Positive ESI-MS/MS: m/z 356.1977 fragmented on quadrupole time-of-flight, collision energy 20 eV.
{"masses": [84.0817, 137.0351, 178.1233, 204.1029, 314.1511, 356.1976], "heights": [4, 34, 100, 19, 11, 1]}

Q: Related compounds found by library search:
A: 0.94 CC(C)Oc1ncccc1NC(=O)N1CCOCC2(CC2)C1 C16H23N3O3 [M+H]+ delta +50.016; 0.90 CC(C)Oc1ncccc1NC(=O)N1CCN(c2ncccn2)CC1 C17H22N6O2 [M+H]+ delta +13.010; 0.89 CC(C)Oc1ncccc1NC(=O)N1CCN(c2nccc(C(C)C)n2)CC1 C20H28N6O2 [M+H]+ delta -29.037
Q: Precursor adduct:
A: [M+H]+
Q: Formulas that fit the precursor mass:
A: C20H25N3O3 (+2.3 ppm), C11H30N7O2PS (-4.2 ppm), C17H29N3O3S (-7.1 ppm), C17H27ClFN5 (-9.8 ppm), C16H21N9O (+9.9 ppm); 43 CHNOPSFCl formulas within 10 ppm
Q: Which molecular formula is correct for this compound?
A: C20H25N3O3
Q: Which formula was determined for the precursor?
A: C20H26N3O3+
Q: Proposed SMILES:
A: CC(C)Oc1ncccc1NC(=O)N1CCC(Oc2ccccc2)CC1
